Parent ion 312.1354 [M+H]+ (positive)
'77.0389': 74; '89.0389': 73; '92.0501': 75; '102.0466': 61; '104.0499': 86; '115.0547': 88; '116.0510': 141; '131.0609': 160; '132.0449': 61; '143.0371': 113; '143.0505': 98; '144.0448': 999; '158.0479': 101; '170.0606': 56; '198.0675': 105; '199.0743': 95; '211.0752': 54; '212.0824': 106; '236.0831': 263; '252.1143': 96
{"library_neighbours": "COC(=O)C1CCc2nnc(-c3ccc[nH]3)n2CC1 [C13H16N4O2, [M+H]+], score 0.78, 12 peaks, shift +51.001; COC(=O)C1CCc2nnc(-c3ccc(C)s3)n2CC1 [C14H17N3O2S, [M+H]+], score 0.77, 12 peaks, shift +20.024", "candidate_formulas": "C10H17N9OS (+1.4 ppm), C14H24ClF2NS (-1.5 ppm), C17H17N3O3 (+3.6 ppm), C8H22N7O2PS (-3.9 ppm), C9H18F5N3O3 (+4.1 ppm); 34 CHNOPSFCl formulas within 10 ppm", "formula": "C17H17N3O3", "smiles": "o1c(-c2nnc3n2CCC(C(=O)OC)CC3)cc2ccccc12", "instrument": "Bruker timsTOF Pro 2", "collision_energy": "60 eV", "ccs": "174.0"}
